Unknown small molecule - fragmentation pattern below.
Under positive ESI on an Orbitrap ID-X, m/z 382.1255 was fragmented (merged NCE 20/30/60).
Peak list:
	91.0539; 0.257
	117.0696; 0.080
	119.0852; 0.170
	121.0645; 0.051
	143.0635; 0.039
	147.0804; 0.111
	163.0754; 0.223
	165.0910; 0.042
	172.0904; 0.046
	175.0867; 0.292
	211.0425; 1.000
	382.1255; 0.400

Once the [M+H]+ adduct is accounted for, M = 382.1255 - 1.0073 = 381.1182 Da.
A 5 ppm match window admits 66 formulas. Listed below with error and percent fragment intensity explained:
C15H17F2N7OS -0.3 ppm, 100%
C17H23N3O3S2 +0.4 ppm, 100%
C11H24N7O2PS2 +3.1 ppm, 100%
Fragment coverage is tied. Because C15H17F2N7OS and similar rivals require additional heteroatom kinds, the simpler C17H23N3O3S2 is chosen (+0.4 ppm; RDBE 8).
The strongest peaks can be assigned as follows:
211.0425 C10H11O3S+, loss of C7H13N3S
172.0904 C7H14N3S+, loss of C10H10O3S
147.0804 C10H11O+, loss of C7H13N3O2S2
143.0635 C6H11N2S+, loss of C11H13NO3S
119.0852 C9H11+, loss of C8H13N3O3S2
117.0696 C9H9+, loss of C8H15N3O3S2
91.0539 C7H7+, loss of C10H17N3O3S2; benzyl/tropylium
Fragment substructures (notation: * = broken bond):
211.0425 *S(=O)(=O)c1ccc2c(c1)CC(C)(C)O2
172.0904 *NCc1nnc(C(C)(C)C)s1
147.0804 *c1ccc2c(c1)CC(C)(C)O2
143.0635 *c1nnc(C(C)(C)C)s1
Output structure CC1(C)Cc2cc(S(=O)(=O)NCc3nnc(C(C)(C)C)s3)ccc2O1, formula C17H23N3O3S2.
